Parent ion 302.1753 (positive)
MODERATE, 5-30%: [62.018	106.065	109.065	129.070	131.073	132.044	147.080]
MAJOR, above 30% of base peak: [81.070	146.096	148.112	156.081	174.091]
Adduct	[M+H]+
Formula	C18H23NO3
Precursor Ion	C18H24NO3+
Fragments	174.091 C11H12NO+, 156.081 C11H10N+, 148.112 C10H14N+, 146.096 C10H12N+, 131.073 C9H9N+, 109.065 C7H9O+, 106.065 C7H8N+, 81.070 C6H9+
Groups	carboxylic acid; amide; benzene ring
Smiles	O=C(O)C1CCCCC1C(=O)Nc1cccc2c1CCCC2
Instrument	Orbitrap ID-X
Collision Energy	60% (normalized)
